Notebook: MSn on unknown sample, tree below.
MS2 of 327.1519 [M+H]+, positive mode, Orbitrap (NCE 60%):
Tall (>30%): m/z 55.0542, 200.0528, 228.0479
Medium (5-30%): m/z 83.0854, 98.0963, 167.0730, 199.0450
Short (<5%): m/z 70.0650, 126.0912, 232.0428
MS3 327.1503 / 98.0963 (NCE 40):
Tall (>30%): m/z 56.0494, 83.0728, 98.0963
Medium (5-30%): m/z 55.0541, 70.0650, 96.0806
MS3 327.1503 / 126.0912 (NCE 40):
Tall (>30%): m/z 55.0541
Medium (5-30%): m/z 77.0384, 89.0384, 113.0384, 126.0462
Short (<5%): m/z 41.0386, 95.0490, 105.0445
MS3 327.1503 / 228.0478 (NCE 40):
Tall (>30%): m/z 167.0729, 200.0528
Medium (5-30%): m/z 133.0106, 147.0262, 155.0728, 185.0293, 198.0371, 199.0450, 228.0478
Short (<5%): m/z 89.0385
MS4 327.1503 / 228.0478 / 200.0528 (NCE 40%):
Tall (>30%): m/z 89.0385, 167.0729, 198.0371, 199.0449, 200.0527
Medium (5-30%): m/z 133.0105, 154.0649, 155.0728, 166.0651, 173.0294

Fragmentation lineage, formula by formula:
C19H23N2OS+, minus C13H11NOS gives C6H12N+
C19H23N2OS+, minus C12H11NS gives C7H12NO+
C19H23N2OS+, minus C6H13N gives C13H10NOS+, minus CO gives C12H10NS+
Which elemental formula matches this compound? C19H22N2OS. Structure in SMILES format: O=C(c1ccc(-c2csc(C3CC3)n2)cc1)N1CCCCCC1. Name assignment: 1-[4-(2-CYCLOPROPYL-1,3-THIAZOL-4-YL)BENZOYL]AZEPANE.
